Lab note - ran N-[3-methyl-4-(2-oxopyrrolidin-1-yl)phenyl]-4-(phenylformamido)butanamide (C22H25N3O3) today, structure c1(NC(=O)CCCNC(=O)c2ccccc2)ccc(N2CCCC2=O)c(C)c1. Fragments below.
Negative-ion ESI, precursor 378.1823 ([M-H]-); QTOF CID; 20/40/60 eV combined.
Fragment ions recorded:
77.0401[3] [C6H5-] 120.0460[5] [C7H6NO-] 133.0674[7] [C9H9O-] 147.0565[5] [C8H7N2O-] 160.0772[24] [C10H10NO-] 188.0717[34] [C11H10NO2-] 189.1032[100] [C11H13N2O-] 378.1825[86] [C22H24N3O3-]
Collision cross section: 199.8
